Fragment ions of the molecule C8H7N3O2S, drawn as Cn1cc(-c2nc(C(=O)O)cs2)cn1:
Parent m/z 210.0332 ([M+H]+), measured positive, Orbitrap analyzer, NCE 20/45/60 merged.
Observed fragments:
210.0332 100 C8H8N3O2S+
164.0275 17 C7H6N3S+
137.0167 3
132.0555 4
120.0555 47
84.9741 2
56.9792 27
